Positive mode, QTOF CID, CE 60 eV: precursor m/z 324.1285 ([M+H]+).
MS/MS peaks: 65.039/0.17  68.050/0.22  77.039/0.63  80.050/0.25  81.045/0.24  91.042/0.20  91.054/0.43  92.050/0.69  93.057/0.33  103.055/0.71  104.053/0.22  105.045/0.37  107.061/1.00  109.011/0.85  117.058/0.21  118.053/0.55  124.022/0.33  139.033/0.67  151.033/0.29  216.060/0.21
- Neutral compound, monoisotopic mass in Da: 323.1205
- Dominant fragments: 139.033 C6H7N2S+, 107.061 C6H7N2+, 105.045 C6H5N2+, 92.050 C6H6N+, 77.039 C6H5+
- What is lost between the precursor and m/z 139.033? C11H11N3
- Which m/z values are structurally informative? 77.039 = phenyl
- Formula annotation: C17H17N5S
- Structure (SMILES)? CC(Sc1nc(C2CC2)n(-c2ccccc2)n1)c1ncccn1
